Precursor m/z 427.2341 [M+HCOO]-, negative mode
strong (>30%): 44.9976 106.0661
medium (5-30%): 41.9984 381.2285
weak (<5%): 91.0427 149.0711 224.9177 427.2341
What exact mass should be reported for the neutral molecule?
382.2369
Molecular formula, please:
C22H30N4O2
Which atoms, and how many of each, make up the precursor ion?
C23H31N4O4-
Annotate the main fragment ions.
381.2285 C22H29N4O2-; 106.0661 C7H8N-; 41.9984 CNO-
Neutral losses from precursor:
CH2O2 (formic acid from the adduct) to 381.2285
Deduced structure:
COc1ccc(C(CNC(=O)Nc2cccc(C)c2)N2CCN(C)CC2)cc1
Instrument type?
Orbitrap ID-X, MSn scans merged into one pseudo-MS2
CE:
NCE 15/20/40/60 merged
